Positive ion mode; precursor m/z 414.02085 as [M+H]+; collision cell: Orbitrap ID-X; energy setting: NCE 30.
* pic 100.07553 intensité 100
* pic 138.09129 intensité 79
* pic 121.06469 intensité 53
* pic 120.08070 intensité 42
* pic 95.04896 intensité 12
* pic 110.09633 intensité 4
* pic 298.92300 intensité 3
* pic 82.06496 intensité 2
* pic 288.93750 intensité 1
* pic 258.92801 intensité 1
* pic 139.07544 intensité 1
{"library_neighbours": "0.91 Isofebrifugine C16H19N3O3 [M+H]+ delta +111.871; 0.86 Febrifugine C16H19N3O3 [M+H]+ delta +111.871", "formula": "C16H17BrClN3O3", "precursor_ion": "C16H18BrClN3O3+", "fragments": "298.92300 C10H5BrClN2O2+, 138.09129 C8H12NO+, 121.06469 C8H9O+, 120.08070 C8H10N+, 110.09633 C7H12N+, 100.07553 C5H10NO+, 95.04896 C6H7O+", "class": "Organoheterocyclic compounds > Diazanaphthalenes > Benzodiazines", "name": "Halofuginone", "smiles": "O=C(CC1NCCCC1O)Cn1cnc2cc(Br)c(Cl)cc2c1=O", "reported_from": "Hydrangea febrifuga"}
